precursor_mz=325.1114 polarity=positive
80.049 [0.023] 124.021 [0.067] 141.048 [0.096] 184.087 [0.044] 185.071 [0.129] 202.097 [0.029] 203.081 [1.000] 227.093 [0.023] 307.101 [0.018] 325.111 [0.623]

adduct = [M+H]+
formula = C17H16N4OS
fragments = 185.071 C11H9N2O+, 184.087 C11H10N3+, 141.048 C6H9N2S+, 124.021 C6H6NS+
rdbe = 12
smiles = Cc1ccc(-c2cc(C(=O)NN=Cc3sccc3C)[nH]n2)cc1
instrument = Orbitrap ID-X
collision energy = 20% (normalized)
